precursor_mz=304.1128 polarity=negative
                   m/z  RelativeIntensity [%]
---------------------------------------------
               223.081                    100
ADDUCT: [M-H]-
NEUTRAL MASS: 305.1198
CANDIDATE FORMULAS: C15H19N3O2S (+0.9 ppm), C9H22Cl2FN5O (+5.0 ppm), C9H19ClF3N5O (-9.7 ppm); 39 CHNOPSFCl formulas within 10 ppm
FORMULA: C15H19N3O2S
RDBE: 8
GROUPS: sulfone; benzene ring
SMILES: O=S(=O)(Cc1c[nH]nn1)c1ccc(C2CCCCC2)cc1
NAME: 4-[(4-cyclohexylbenzenesulfonyl)methyl]-1H-1,2,3-triazole
INSTRUMENT: Bruker timsTOF Pro 2
COLLISION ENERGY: 20 eV
CCS: 189.2
